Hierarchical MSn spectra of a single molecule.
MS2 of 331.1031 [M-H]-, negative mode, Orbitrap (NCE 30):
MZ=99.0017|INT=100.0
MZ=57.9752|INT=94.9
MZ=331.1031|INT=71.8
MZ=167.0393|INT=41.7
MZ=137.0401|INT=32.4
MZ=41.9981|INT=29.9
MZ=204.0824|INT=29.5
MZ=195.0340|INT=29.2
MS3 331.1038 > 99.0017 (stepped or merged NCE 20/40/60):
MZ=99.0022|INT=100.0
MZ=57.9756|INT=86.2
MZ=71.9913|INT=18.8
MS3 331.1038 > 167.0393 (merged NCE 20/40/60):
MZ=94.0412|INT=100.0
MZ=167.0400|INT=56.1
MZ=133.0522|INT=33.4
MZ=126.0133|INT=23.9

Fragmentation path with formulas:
C16H16FN4OS- -(C13H13FN2O)-> C3H3N2S-
C16H16FN4OS- -(C10H9FO)-> C6H7N4S-
- What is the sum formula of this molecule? C16H17FN4OS
- Molecular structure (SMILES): Cc1nnc(N2CC(NC(=O)C3(c4ccc(F)cc4)CC3)C2)s1
